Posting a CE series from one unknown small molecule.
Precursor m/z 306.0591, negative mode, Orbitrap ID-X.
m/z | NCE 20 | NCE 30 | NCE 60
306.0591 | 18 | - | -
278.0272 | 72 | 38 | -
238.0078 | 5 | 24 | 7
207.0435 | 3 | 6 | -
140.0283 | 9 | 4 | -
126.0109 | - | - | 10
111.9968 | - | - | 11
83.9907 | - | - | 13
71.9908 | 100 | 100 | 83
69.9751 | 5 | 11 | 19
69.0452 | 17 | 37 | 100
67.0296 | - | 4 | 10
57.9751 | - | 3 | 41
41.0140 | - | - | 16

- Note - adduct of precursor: [M-H]-
- Fragment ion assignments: 278.0272 C11H9ClN5S-; 238.0078 C9H7ClN4S-; 71.9908 C2H2NS-; 69.9751 C2NS-
- Give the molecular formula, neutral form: C13H14ClN5S
- Annotation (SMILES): CCn1c(CNc2ccc(Cl)cc2)nnc1SCC#N
